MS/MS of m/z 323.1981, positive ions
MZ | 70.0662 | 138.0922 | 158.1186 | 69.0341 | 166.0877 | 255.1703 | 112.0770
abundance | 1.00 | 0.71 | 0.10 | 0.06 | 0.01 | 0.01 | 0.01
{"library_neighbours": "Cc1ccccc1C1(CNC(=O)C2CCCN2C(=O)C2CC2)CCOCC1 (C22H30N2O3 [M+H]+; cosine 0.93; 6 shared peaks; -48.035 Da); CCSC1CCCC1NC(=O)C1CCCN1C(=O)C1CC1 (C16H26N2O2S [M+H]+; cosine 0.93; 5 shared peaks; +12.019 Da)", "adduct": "[M+H]+", "neutral_mass": "322.1893", "candidate_formulas": "C14H27FN2O5 (+1.3 ppm), C15H31FN2S2 (-1.4 ppm), C17H26N2O4 (+4.9 ppm), C14H30N2O4S (-5.6 ppm); 24 CHNOPSFCl formulas within 10 ppm", "formula": "C17H26N2O4", "smiles": "CCOC(=O)C1CCC(NC(=O)C2CCCN2C(=O)C2CC2)C1", "instrument": "Bruker timsTOF Pro 2", "collision_energy": "40 eV"}
